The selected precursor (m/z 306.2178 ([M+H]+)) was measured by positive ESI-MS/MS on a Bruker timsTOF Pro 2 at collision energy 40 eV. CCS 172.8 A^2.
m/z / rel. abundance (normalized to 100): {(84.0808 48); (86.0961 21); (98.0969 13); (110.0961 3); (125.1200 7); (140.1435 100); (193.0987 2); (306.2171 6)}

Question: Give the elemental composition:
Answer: C17H27N3O2
Question: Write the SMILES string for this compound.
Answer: CC(C)CN1CCC(Nc2cccc(NC(=O)CO)c2)CC1
Question: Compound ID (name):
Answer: 2-hydroxy-N-(3-{[1-(2-methylpropyl)piperidin-4-yl]amino}phenyl)acetamide
